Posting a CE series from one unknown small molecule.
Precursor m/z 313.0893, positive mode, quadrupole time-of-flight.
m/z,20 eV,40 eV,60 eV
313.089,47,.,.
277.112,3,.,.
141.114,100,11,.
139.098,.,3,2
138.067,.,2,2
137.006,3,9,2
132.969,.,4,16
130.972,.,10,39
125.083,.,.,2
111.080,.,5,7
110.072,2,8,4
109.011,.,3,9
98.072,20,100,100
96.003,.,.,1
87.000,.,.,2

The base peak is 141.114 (C6H13N4+) when the collision energy is low and 98.072 (C4H8N3+) when it is high.
- Precursor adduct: [M+H]+
- Molecular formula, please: C13H17ClN4OS
- Structure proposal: Cc1nnc(CN(C)C(=O)CCc2ccc(Cl)s2)n1C
